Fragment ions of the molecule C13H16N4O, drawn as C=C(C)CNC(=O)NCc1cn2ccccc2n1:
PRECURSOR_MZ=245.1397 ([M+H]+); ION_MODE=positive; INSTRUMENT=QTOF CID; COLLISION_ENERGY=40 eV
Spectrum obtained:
78.0350 26 = C5H4N+, 105.0455 192, 131.0611 999 = C8H7N2+
